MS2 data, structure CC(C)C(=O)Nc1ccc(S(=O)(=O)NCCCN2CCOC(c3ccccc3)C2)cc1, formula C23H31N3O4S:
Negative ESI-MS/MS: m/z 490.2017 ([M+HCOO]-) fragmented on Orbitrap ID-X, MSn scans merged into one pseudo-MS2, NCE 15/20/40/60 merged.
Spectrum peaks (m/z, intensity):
#m/z	Intensität
44.9975	75
92.0501	208
122.0239	123
161.0838	1000
162.0915	449
177.0784	98
181.9907	80
444.1944	382
